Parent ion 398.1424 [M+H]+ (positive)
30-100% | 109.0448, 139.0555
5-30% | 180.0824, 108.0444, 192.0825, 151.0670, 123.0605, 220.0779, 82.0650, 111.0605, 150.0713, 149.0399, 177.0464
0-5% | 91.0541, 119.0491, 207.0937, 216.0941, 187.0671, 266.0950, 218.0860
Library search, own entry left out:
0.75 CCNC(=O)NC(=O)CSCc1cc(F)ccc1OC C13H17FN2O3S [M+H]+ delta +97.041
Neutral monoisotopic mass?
397.1350
Which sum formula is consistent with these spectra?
C20H17F2N5O2
Formula, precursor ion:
C20H18F2N5O2+
2D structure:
Cc1c(-c2nc(Cc3cccc(F)c3)no2)nnn1CCOc1ccc(F)cc1
Name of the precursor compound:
5-{1-[2-(4-fluorophenoxy)ethyl]-5-methyl-1H-1,2,3-triazol-4-yl}-3-[(3-fluorophenyl)methyl]-1,2,4-oxadiazole
Instrument:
Orbitrap ID-X
Energy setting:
NCE 30%
